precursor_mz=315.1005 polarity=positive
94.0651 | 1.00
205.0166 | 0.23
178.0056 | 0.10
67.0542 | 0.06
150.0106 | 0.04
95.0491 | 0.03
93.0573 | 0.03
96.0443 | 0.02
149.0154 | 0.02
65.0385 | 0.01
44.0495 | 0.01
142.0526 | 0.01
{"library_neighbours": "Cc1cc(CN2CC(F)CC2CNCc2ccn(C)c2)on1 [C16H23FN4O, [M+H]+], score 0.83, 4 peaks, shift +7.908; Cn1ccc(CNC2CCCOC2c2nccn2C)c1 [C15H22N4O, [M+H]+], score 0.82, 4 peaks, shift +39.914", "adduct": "[M+H]+", "formula": "C16H15ClN4O", "fragments": "205.0166 C10H6ClN2O+; 94.0651 C6H8N+; 93.0573 C6H7N+", "groups": "amide, benzene ring, pyrazole, aryl chloride", "smiles": "CC(NC(=O)c1cn[nH]c1-c1cccc(Cl)c1)c1ccc[nH]1", "instrument": "Orbitrap ID-X", "collision_energy": "NCE 60%"}
